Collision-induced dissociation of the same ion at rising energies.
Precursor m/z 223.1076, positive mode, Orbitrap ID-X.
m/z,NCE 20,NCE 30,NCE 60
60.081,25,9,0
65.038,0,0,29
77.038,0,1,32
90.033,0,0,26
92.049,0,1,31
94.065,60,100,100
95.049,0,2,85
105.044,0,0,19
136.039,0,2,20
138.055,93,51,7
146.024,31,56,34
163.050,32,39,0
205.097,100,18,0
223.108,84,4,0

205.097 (C11H13N2O2+) dominates at low energy and 94.065 (C6H8N+) at high energy.
Anyone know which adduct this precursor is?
[M+H]+
So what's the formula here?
C11H14N2O3
What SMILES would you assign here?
CC(C)NC(=O)Nc1cccc(C(=O)O)c1
